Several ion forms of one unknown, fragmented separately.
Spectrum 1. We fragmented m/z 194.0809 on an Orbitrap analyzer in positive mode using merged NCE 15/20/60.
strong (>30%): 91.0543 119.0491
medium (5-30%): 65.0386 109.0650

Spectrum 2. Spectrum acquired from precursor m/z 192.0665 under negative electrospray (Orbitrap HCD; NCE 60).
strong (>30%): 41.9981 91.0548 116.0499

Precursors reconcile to 193.0736 from 194.0809 as [M+H]+, 193.0738 from 192.0665 as [M-H]-.
Q: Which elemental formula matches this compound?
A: C10H11NO3
Q: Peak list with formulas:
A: from the [M-H]- precursor, 116.0499 C8H6N-; 91.0548 C7H7-; 41.9981 CNO-
Q: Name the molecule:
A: 3-Methylhippuric acid
Q: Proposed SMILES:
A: Cc1cccc(C(=O)NCC(=O)O)c1
